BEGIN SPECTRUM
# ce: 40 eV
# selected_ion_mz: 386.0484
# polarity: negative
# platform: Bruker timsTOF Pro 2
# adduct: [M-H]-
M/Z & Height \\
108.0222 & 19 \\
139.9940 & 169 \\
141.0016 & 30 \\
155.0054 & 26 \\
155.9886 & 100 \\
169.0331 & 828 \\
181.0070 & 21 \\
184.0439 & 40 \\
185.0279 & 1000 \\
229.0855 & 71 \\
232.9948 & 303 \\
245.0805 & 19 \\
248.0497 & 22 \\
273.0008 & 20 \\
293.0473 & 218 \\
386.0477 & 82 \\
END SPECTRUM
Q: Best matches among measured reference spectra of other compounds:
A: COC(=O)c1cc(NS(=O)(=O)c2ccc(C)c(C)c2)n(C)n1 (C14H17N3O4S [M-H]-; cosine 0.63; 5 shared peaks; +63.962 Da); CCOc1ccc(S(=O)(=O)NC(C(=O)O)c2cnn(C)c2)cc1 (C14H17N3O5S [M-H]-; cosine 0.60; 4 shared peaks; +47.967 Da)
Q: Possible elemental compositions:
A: C14H17N3O6S2 (-0.5 ppm), C11H18NO12P (-2.5 ppm), C15H19ClN3O3PS (-4.3 ppm), C10H15ClFN5O8 (-9.4 ppm); 179 CHNOPSFCl formulas within 10 ppm
Q: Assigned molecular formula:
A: C14H17N3O6S2
Q: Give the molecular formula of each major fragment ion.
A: 232.9948 C8H9O4S2-, 169.0331 C8H9O2S-, 155.9886 C4H2N3O2S-, 141.0016 C6H5O2S-
Q: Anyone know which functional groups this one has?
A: ester; sulfone; sulfonamide; benzene ring; pyrazole
Q: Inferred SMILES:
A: CCOC(=O)c1cc(NS(=O)(=O)c2ccc(S(=O)(=O)CC)cc2)[nH]n1
